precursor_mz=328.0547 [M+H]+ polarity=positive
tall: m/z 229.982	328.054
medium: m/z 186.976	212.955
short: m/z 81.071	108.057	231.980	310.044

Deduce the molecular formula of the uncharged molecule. C14H18BrNO3. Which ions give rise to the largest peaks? 310.044 C14H17BrNO2+, 229.982 C8H9BrNO2+, 212.955 C8H6BrO2+, 186.976 C7H8BrO+. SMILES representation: COc1ccc(Br)c(C(=O)NC2CCC(O)CC2)c1. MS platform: Bruker timsTOF Pro 2. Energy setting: 20 eV. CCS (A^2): 167.7.
